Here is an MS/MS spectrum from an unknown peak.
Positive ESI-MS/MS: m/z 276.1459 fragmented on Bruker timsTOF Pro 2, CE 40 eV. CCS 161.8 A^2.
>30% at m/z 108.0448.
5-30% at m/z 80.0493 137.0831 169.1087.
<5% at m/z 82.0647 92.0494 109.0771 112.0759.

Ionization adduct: [M+H]+
State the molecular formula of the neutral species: C13H17N5O2
Proposed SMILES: COC1CN(C(=O)c2cc[nH]c2C)CC1c1c[nH]nn1
